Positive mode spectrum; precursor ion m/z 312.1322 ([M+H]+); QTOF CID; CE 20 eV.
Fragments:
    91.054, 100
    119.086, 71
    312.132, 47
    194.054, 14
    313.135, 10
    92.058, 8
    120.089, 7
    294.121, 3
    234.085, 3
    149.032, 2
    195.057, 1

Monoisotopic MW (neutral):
311.1245
Deduce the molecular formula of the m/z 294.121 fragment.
C15H15F3N3+
Provide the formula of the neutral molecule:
C15H16F3N3O
Which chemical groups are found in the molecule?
amide, benzene ring, pyrazole, trifluoromethyl
Molecular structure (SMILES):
CC(CNC(=O)Cn1ccc(C(F)(F)F)n1)c1ccccc1
